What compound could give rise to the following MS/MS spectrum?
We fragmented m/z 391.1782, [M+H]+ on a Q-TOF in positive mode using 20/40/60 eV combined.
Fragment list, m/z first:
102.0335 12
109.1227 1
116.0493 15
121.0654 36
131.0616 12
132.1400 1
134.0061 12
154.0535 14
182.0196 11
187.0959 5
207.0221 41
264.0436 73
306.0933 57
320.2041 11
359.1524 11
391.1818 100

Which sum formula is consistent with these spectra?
C19H26N4O3S
SMILES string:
c1cc(S(N)(=O)=O)c2ccnc(C(=O)NCC(C)CN3CCCCC3)c2c1
